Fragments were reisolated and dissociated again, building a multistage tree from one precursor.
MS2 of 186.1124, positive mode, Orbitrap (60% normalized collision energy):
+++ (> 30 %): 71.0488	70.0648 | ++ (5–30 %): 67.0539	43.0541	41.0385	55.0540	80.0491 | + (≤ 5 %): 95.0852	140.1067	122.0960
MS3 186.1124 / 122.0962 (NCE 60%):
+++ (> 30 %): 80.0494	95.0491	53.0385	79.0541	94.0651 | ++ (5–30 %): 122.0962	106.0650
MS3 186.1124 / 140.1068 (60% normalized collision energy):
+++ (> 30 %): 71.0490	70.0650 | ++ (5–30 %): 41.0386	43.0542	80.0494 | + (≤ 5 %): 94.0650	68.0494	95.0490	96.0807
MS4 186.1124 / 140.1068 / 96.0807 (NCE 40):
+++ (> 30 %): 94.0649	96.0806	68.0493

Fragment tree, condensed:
C9H16NO3+, minus CH4O3 gives C8H12N+
C9H16NO3+, minus CH2O2 gives C8H14NO+, minus C2H4O gives C6H10N+
Q: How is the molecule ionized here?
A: [M+H]+
Q: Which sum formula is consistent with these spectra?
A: C9H15NO3
Q: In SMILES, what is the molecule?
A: O=C(O)C1NCCC1C1CCCO1
